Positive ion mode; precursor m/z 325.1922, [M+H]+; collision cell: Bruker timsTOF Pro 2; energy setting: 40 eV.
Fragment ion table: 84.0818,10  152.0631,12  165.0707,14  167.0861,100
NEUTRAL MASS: 324.1838
PRECURSOR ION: C20H25N2O2+
FRAGMENTS: 167.0861 C13H11+; 165.0707 C13H9+; 84.0818 C5H10N+
DIAGNOSTIC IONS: 84.0818 = tetrahydropyridinium (piperidine type)
FORMULA: C20H24N2O2
RDBE: 10
GROUPS: amide, secondary amine, benzene ring, piperidine
SMILES: N(C(=O)COC1CCNCC1)C(c1ccccc1)c1ccccc1
